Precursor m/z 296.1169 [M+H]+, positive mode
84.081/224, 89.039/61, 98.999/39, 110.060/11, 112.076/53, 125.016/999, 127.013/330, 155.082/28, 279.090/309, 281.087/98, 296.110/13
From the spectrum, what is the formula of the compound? C14H18ClN3O2. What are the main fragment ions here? 279.090 C14H16ClN2O2+; 125.016 C7H6Cl+; 112.076 C6H10NO+; 89.039 C7H5+; 84.081 C5H10N+. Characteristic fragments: 125.016 = chlorobenzyl; 84.081 = tetrahydropyridinium (piperidine type). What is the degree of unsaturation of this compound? 7. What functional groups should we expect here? amide, urea, benzene ring, piperidine, aryl chloride. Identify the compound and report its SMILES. NC(=O)N1CCCC(C(=O)NCc2ccccc2Cl)C1. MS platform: Bruker timsTOF Pro 2. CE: 20/40/60 eV combined. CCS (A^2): 165.6.
